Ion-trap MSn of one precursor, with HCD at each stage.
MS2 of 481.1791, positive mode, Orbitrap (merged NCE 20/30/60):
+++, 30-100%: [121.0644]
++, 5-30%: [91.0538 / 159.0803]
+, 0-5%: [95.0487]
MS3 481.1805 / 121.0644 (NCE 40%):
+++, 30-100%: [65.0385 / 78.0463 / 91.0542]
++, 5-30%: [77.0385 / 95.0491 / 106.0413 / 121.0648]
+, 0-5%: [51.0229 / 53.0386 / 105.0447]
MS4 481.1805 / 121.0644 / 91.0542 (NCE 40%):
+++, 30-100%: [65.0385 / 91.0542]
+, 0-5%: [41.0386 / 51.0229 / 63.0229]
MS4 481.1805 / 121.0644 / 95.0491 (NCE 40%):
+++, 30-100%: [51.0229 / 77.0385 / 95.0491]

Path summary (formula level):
C26H29N2O5S+, minus C18H20N2O4S gives C8H9O+, minus CH2O gives C7H7+
C26H29N2O5S+, minus C18H20N2O4S gives C8H9O+, minus C2H2 gives C6H7O+
Q: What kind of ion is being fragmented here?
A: [M+H]+
Q: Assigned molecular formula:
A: C26H28N2O5S
Q: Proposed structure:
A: C(=O)(c1cc(-c2ccc3c(c2)CCCC3)on1)N(Cc1cccc(OC)c1)C1CCS(=O)(=O)C1
